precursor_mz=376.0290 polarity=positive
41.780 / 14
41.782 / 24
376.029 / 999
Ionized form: [M+H]+. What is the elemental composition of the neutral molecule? C16H14BrN3O3. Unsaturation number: 11. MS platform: Orbitrap ID-X. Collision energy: NCE 20.
